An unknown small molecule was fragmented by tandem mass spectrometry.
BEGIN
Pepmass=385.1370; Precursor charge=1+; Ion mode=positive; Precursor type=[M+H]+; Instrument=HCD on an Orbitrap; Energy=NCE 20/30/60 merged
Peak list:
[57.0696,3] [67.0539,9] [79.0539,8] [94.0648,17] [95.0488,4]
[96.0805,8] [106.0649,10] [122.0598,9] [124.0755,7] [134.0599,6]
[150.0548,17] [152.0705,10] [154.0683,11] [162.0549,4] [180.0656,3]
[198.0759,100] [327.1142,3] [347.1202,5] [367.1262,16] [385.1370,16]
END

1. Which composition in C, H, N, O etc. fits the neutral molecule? C18H19F3N2O4
2. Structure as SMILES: O=C(NCC(O)(c1ccccc1)C(F)(F)F)c1coc(C2CCOCC2)n1
